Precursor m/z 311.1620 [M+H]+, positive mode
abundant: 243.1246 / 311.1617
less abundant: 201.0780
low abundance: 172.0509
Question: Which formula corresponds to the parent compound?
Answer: C16H18N6O
Question: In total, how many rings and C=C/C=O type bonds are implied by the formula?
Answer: 11
Question: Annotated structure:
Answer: CC(CNC(=O)c1cccc(-n2cccn2)n1)Cn1ccnc1
Question: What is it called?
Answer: N-[3-(1H-imidazol-1-yl)-2-methylpropyl]-6-(1H-pyrazol-1-yl)pyridine-2-carboxamide
Question: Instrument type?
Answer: Bruker timsTOF Pro 2
Question: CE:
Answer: 20 eV
Question: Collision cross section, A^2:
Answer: 165.8
